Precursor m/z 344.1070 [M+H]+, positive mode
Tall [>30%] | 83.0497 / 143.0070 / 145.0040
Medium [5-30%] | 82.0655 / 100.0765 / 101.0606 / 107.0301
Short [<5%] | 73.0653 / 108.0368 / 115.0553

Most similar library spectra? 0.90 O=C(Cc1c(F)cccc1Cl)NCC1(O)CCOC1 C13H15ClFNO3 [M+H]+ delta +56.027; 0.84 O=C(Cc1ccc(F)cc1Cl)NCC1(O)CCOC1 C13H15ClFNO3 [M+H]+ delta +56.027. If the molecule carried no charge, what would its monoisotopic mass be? 343.0987. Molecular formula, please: C16H19ClFNO4. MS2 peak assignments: 101.0606 C5H9O2+, 100.0765 C5H10NO+, 83.0497 C5H7O+, 82.0655 C5H8N+. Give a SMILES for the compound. CC1CC(C(=O)NC(C)(C)c2cccc(Cl)c2F)OC1C(=O)O. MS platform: Bruker timsTOF Pro 2. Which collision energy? 60 eV. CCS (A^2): 173.9.
